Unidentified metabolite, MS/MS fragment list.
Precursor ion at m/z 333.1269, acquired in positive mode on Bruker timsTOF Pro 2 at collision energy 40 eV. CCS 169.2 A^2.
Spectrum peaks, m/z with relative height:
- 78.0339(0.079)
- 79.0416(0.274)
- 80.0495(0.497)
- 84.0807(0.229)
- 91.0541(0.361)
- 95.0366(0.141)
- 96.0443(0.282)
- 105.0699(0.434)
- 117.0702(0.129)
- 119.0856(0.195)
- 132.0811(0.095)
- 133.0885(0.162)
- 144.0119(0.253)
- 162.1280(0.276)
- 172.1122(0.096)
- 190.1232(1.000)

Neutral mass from [M+H]+: 333.1269 - 1.0073 = 332.1196 Da.
Accurate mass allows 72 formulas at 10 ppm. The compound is C17H20N2O3S (+0.5 ppm, 9 rings plus double bonds).
Proposed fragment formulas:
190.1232 C12H16NO+, loss of C5H5NO2S
162.1280 C11H16N+, loss of C6H5NO3S
105.0699 C8H9+, loss of C9H12N2O3S
91.0541 C7H7+, loss of C10H14N2O3S; benzyl/tropylium
80.0495 C5H6N+, loss of C12H15NO3S
Match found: C17H20N2O3S / C1(C)COC(c2ccccc2)C(C)N1S(=O)(=O)c1cccnc1
